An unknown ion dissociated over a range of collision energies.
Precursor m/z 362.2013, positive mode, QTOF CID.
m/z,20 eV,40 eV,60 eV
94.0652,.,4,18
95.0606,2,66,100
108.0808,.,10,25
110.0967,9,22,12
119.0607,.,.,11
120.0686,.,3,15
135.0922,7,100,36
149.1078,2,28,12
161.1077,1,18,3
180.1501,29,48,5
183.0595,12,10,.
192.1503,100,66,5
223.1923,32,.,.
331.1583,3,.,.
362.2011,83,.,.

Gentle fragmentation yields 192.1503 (C11H18N3+) as the main ion, while stronger fragmentation makes 95.0606 (C5H7N2+) the main ion.
Q: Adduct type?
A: [M+H]+
Q: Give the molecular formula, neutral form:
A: C18H27N5OS
Q: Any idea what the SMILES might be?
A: Cc1cscc1NC(=O)N(C)CC1CCCN(C)C1c1cnn(C)c1
